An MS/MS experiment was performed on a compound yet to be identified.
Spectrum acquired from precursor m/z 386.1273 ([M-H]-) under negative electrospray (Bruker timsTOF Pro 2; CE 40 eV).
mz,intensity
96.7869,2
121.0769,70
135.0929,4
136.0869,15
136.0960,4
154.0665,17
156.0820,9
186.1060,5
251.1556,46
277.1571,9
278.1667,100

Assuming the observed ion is [M-H]-, M is 386.1273 + 1.0073 = 387.1346 Da.
Elemental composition C20H22ClN3O3 (-1.0 ppm, RDBE 11), picked from 109 formulas within 10 ppm.
Here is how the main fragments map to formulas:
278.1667 C18H20N3-, loss of C2HClO3
156.0820 C11H10N-, loss of C9H11ClN2O3
154.0665 C11H8N-, loss of C9H13ClN2O3
136.0869 C7H10N3-, loss of C13H11ClO3
121.0769 C7H9N2-, loss of C13H12ClNO3
Give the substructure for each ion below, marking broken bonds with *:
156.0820 *N1CCC(*)(c2ccccc2)CC1
121.0769 *c1cnc(C(C)C)nc1*
Compound: c1cccc(C2(C(=O)O)CCN(C(=O)c3nc(C(C)C)ncc3Cl)CC2)c1; Formula: C20H22ClN3O3
